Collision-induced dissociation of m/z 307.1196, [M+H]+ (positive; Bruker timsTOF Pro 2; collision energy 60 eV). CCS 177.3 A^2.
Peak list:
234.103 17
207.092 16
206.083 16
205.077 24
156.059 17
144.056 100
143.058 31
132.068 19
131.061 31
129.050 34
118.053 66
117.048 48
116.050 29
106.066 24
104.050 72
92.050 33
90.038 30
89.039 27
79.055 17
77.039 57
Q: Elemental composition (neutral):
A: C17H14N4O2
Q: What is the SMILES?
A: Cn1cc(C=Cc2nc(-c3ccccc3)ncc2C(=O)O)cn1
Q: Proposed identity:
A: 4-[2-(1-methyl-1H-pyrazol-4-yl)ethenyl]-2-phenylpyrimidine-5-carboxylic acid
